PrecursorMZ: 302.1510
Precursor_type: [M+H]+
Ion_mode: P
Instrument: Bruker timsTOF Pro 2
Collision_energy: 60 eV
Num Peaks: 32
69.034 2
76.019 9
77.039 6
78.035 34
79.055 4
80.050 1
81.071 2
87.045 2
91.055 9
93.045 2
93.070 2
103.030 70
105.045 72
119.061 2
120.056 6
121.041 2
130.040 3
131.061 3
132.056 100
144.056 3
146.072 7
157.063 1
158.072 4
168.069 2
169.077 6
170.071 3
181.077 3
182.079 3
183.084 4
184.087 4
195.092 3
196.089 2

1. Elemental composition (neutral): C16H19N3O3
2. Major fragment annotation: 132.056 C7H6N3+; 105.045 C6H5N2+; 103.030 C6H3N2+
3. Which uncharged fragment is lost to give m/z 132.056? C9H14O3
4. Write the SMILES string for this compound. N#Cc1cccnc1N1CCC(C2CCC(C(=O)O)O2)CC1
